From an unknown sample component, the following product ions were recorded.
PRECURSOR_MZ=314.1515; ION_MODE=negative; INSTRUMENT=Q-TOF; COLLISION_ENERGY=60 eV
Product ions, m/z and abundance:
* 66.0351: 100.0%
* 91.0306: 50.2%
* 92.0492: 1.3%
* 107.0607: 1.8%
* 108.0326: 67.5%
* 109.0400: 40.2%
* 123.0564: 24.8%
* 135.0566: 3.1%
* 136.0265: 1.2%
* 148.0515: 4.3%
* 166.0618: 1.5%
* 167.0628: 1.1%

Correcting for [M-H]-, the parent compound comes out at 314.1515 + 1.0073 = 315.1588 Da.
Of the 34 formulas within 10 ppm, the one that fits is C17H21N3O3 (+1.5 ppm, RDBE 9).
Key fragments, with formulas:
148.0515 C7H6N3O-, loss of C10H14O2
135.0566 C7H7N2O-, loss of C10H13NO2
123.0564 C6H7N2O-, loss of C11H13NO2
109.0400 C5H5N2O-, loss of C12H15NO2
108.0326 C5H4N2O-, loss of C12H16NO2
91.0306 C5H3N2-, loss of C12H17NO3
66.0351 C4H4N-, loss of C13H16N2O3
Fragment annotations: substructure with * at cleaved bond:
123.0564 *c1c[nH]c(C(=O)N(*)C)c1
109.0400 *c1cc(C(N)=O)c[nH]1
108.0326 *c1cc(C(N)=O)c[nH]1
66.0351 *c1c[nH]c(*)c1
The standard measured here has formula C17H21N3O3 and structure COc1ccc(CC(C)N(C)C(=O)c2cc(C(N)=O)c[nH]2)cc1.
